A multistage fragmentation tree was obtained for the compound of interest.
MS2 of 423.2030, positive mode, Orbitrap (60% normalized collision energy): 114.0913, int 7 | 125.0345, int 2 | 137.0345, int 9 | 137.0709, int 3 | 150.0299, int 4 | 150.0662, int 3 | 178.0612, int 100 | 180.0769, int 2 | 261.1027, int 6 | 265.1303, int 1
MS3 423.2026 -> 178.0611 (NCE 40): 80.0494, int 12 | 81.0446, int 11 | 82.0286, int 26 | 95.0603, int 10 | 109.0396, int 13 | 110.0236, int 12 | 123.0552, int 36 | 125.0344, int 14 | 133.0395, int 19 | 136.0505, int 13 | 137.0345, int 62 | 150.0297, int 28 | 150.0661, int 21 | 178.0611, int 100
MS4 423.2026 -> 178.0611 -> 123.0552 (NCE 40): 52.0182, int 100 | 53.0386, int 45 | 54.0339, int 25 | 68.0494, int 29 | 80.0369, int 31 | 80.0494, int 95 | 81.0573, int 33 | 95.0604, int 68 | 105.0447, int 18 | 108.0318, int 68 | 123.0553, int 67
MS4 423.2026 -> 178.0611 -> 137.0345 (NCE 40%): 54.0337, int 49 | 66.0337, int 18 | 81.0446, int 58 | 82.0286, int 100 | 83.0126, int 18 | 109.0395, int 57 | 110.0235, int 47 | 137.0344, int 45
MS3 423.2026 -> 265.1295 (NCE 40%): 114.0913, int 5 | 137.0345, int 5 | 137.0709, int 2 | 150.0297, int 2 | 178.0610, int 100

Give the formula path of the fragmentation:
C23H27N4O4+ -(C15H19NO2)-> C8H8N3O2+ -(C2HNO)-> C6H7N2O+
C23H27N4O4+ -(C15H19NO2)-> C8H8N3O2+ -(C2H3N)-> C6H5N2O2+
C23H27N4O4+ -(C11H10O)-> C12H17N4O3+
{"adduct": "[M+H]+", "formula": "C23H26N4O4", "smiles": "COc1ccc2ccccc2c1C1NC(=O)NC2=C1C(=O)N(CCN1CCOCC1)C2"}
